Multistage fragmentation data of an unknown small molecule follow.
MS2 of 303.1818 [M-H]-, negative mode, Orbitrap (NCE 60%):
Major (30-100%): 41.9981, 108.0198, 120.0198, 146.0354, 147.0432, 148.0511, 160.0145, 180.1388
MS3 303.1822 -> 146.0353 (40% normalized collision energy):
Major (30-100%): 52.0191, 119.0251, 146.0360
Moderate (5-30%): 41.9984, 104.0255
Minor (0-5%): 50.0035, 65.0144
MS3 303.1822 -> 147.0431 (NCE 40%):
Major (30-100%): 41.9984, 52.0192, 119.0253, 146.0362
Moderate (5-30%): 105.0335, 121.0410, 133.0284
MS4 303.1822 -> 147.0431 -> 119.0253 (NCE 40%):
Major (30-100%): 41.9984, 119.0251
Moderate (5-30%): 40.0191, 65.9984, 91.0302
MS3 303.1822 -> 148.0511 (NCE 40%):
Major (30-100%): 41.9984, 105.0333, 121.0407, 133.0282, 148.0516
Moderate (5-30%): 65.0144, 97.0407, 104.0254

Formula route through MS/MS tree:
C16H23N4O2- -(C9H19NO)-> C7H4N3O-
C16H23N4O2- -(C9H18NO)-> C7H5N3O- -(CH2N)-> C6H3N2O-
C16H23N4O2- -(C9H17NO)-> C7H6N3O-
formula: C16H24N4O2
smiles: Cc1nn2cc[nH]c(=O)c2c1C(=O)N(CC(C)C)CC(C)C
